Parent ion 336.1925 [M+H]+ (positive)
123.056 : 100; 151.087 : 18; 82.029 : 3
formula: C17H25N3O4
groups: carboxylic acid; amide; pyrazole
smiles: CCn1nc(C)c(C(=O)NCC2CCC3(CC(C(=O)O)C3)O2)c1C
instrument: Bruker timsTOF Pro 2
collision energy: 60 eV
ccs: 182.0
